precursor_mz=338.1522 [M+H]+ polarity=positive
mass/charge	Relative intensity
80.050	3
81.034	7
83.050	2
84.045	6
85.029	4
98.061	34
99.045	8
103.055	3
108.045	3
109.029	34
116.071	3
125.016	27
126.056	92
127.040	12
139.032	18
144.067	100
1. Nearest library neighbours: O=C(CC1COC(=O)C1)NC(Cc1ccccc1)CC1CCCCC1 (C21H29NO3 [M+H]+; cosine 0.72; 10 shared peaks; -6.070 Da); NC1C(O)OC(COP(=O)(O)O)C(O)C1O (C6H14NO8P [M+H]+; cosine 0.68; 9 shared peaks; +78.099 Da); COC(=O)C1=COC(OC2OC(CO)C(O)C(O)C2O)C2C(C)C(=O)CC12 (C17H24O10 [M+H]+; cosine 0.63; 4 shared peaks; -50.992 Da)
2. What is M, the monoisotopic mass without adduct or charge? 337.1445
3. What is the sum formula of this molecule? C18H24ClNO3
4. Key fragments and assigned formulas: 144.067 C6H10NO3+, 127.040 C6H7O3+, 126.056 C6H8NO2+, 125.016 C7H6Cl+, 109.029 C6H5O2+, 99.045 C5H7O2+, 98.061 C5H8NO+, 81.034 C5H5O+
5. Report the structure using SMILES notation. CC(C)C(C)(Cc1ccc(Cl)cc1)NC(=O)CC1COC(=O)C1
6. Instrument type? Bruker timsTOF Pro 2
7. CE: 40 eV
8. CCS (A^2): 178.8
